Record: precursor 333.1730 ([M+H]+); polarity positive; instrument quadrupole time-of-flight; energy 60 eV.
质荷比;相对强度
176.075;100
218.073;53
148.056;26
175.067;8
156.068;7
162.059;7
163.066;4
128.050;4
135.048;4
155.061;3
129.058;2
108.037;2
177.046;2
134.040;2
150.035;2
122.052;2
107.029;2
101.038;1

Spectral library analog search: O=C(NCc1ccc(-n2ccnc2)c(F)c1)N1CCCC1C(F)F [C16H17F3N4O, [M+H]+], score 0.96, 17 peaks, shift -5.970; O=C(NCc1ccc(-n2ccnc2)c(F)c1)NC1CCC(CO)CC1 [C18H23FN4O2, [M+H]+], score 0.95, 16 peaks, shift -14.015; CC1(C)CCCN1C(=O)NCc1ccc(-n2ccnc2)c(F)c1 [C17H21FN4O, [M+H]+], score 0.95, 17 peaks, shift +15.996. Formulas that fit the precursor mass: C18H25N2O2P (+1.1 ppm), C17H21FN4O2 (+2.6 ppm), C10H26F2N6S2 (+8.7 ppm); 41 CHNOPSFCl formulas within 10 ppm. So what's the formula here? C17H21FN4O2. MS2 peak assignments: 218.073 C11H9FN3O+, 176.075 C10H9FN2+, 175.067 C10H8FN2+, 163.066 C9H8FN2+, 162.059 C9H7FN2+, 156.068 C10H8N2+, 135.048 C8H6FN+, 128.050 C9H6N+. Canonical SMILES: COC1CCCN(C(=O)NCc2ccc(-n3ccnc3)c(F)c2)C1.
